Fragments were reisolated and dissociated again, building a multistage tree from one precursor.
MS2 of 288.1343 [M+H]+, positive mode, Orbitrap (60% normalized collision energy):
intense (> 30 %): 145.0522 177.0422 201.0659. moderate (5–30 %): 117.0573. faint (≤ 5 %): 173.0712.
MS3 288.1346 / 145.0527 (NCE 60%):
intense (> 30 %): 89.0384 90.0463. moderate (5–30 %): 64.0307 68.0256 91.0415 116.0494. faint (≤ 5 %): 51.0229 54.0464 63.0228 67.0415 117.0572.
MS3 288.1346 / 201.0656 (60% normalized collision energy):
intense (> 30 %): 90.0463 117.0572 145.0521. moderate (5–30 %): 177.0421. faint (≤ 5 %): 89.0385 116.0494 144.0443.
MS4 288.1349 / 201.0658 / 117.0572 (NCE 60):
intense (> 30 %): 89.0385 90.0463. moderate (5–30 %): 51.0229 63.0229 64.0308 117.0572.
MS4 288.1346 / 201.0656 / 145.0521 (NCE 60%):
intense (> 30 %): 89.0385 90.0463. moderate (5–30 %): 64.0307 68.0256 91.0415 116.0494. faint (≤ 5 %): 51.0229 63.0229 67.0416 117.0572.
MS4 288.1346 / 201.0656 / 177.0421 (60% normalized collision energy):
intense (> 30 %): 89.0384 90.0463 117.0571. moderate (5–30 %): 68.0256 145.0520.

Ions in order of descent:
C15H18N3O3+, minus C6H11N2O2 gives C9H7NO+
C15H18N3O3+, minus C4H9NO gives C11H9N2O2+, minus C3H2NO2 gives C8H7N+
C15H18N3O3+, minus C4H9NO gives C11H9N2O2+, minus C2H2NO gives C9H7NO+
Molecular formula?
C15H17N3O3
Suggested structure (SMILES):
C(=O)(NCC(=O)NC(C)C)c1ccnc(-c2ccco2)c1
